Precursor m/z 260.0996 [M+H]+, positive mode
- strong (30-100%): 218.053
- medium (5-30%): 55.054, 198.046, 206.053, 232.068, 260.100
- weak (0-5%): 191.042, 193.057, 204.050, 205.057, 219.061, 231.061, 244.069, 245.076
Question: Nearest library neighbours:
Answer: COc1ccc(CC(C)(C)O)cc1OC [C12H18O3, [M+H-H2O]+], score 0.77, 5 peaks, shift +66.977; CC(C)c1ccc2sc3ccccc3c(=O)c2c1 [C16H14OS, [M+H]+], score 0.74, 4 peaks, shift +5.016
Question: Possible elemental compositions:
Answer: C8H19ClFN3OS (+0.7 ppm), C14H11F2N3 (+0.8 ppm), C7H19FN3O2PS (+1.4 ppm), C6H15F2N5O2S (+3.4 ppm), C7H18ClN3O5 (-4.5 ppm); 9 CHNOPSFCl formulas within 5 ppm
Question: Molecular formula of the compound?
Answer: C14H11F2N3
Question: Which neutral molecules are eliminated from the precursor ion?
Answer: C2H4 (ethylene) to 232.068
Question: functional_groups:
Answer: nitrile; benzene ring; pyridine; pyrrolidine; aryl fluoride
Question: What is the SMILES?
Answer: N#Cc1cnc2c(F)cc(F)cc2c1N1CCCC1
Question: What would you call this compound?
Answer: 6,8-difluoro-4-(pyrrolidin-1-yl)quinoline-3-carbonitrile
Question: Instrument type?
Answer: Orbitrap ID-X
Question: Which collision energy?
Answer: NCE 45
